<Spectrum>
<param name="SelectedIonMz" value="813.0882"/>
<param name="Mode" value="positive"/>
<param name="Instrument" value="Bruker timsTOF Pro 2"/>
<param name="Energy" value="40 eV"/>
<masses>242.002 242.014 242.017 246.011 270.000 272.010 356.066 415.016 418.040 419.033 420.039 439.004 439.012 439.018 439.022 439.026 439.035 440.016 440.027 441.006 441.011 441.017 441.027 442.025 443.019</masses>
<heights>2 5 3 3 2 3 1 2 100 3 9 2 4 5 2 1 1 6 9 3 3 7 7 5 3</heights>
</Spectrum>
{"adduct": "[2M+Na]+", "neutral_mass": "395.0497", "formula": "C17H17NO6S2", "smiles": "CCOC(=O)c1ccc2c(c1)CCCN2S(=O)(=O)c1cc(C(=O)O)cs1"}
